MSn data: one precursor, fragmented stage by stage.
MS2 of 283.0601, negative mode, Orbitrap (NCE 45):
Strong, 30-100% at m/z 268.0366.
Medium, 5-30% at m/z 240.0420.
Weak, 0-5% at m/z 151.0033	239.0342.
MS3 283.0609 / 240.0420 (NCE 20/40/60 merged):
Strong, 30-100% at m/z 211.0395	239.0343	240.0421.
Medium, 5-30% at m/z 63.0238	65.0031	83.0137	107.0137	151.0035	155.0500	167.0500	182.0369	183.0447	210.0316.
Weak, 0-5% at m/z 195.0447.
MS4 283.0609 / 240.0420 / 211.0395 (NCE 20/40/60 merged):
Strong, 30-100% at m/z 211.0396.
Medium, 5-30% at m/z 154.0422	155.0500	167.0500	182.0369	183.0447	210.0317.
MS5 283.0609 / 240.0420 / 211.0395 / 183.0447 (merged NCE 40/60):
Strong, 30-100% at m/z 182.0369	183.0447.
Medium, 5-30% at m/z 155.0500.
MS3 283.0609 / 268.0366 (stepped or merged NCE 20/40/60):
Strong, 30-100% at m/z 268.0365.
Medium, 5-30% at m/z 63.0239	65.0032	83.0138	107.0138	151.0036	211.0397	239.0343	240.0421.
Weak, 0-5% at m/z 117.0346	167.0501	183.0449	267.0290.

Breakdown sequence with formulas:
C16H11O5-, minus C2H3O gives C14H8O4-, minus CHO gives C13H7O3-, minus CO gives C12H7O2-
C16H11O5-, minus CH3 gives C15H8O5-
1. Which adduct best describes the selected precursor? [M-H]-
2. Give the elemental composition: C16H12O5
3. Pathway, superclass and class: Shikimates and Phenylpropanoids; Flavonoids
4. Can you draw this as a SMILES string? COc1ccc(-c2cc(=O)c3c(O)cc(O)cc3o2)cc1
5. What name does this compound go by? acacetin
